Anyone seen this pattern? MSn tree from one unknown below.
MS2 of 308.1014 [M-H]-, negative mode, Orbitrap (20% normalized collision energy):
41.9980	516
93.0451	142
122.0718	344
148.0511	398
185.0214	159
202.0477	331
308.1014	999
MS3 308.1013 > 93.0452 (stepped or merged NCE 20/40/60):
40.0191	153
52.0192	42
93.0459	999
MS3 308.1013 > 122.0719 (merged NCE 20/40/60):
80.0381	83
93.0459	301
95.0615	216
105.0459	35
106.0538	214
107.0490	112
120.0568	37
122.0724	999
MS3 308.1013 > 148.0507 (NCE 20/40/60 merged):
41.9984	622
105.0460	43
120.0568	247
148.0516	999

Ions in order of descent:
C15H13F3N3O- -(C10H8F3NO)-> C5H5N2-
C15H13F3N3O- -(C9H5F3O)-> C6H8N3-
C15H13F3N3O- -(C8H7F3)-> C7H6N3O-
{"formula": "C15H14F3N3O", "smiles": "O=C(Cc1cccc(C(F)(F)F)c1)N1CCc2nc[nH]c2C1", "name": "1-{1H,4H,5H,6H,7H-IMIDAZO[4,5-C]PYRIDIN-5-YL}-2-[3-(TRIFLUOROMETHYL)PHENYL]ETHAN-1-ONE"}
